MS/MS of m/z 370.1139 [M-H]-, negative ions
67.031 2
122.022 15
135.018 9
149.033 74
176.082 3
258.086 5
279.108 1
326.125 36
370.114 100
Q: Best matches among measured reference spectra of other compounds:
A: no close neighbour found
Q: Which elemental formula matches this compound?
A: C15H16F3N5O3
Q: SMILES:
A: Cn1ncc(C(F)(F)F)c1C(=O)N1CCC(n2cc(C(=O)O)cn2)CC1
Q: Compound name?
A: 1-{1-[1-methyl-4-(trifluoromethyl)-1H-pyrazole-5-carbonyl]piperidin-4-yl}-1H-pyrazole-4-carboxylic acid
Q: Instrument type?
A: Bruker timsTOF Pro 2
Q: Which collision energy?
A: 20 eV
Q: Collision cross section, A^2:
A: 190.4
